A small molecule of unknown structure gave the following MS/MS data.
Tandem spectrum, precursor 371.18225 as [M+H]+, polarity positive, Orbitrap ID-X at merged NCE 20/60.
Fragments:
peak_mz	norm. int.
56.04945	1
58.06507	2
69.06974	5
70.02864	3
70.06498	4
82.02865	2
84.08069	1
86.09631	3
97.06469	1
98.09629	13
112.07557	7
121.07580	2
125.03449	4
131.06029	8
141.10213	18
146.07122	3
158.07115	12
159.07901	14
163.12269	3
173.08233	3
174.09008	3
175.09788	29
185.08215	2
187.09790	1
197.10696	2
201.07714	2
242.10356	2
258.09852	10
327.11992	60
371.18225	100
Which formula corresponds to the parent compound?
C18H22N6O3
Give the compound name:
2-(4,4-diethyl-2,5-dioxoimidazolidin-1-yl)-N-{[2-(1H-imidazol-1-yl)pyridin-4-yl]methyl}acetamide
Resolved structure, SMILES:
CCC1(CC)NC(=O)N(CC(=O)NCc2ccnc(-n3ccnc3)c2)C1=O
